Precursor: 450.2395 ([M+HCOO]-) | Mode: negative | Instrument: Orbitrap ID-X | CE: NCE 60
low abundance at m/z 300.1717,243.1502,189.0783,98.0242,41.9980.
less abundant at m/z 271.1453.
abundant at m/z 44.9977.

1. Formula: C25H31N3O2
2. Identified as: N-(1-BENZYLPIPERIDIN-4-YL)-5-OXO-1-(2-PHENYLETHYL)PYRROLIDINE-3-CARBOXAMIDE
3. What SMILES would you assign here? O=C(NC1CCN(Cc2ccccc2)CC1)C1CC(=O)N(CCc2ccccc2)C1
